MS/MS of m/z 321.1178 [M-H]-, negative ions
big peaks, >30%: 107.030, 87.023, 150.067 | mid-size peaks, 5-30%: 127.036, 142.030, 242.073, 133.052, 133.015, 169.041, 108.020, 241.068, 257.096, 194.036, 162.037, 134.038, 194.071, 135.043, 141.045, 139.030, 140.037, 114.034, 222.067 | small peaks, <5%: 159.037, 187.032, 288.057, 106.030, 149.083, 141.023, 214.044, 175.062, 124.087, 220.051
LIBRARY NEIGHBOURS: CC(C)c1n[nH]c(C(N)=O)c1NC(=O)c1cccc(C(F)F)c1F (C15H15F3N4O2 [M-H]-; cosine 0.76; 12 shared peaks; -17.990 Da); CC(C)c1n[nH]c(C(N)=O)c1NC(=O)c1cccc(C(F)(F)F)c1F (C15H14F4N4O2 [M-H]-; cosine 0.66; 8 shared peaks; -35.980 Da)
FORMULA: C15H16F2N4O2
PRECURSOR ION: C15H15F2N4O2-
SMILES: CC(C)c1n[nH]c(C(N)=O)c1NC(=O)c1cccc(C(F)F)c1
NAME: 4-[3-(difluoromethyl)benzamido]-3-(propan-2-yl)-1H-pyrazole-5-carboxamide
INSTRUMENT: Bruker timsTOF Pro 2
COLLISION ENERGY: 60 eV
CCS: 185.9
